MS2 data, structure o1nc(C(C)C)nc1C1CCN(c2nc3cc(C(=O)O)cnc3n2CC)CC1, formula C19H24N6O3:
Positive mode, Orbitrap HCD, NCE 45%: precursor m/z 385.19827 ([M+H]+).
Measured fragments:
below 5%:
217.07224 [C10H9N4O2+]
5-30%:
301.12966, 273.13466 [C14H17N4O2+], 273.09864, 191.05653 [C8H7N4O2+]
above 30% of base peak:
245.10337 [C12H13N4O2+], 219.08776 [C10H11N4O2+]
